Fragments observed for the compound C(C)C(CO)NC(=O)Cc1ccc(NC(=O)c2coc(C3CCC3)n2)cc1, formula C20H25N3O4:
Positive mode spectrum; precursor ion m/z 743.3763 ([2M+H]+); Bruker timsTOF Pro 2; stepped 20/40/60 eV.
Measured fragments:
mass  Abund [%]
372.1928  100
255.1133  14
90.0919  11
205.1337  4
283.1081  4
354.1816  2
150.0558  2
CCS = 281.3
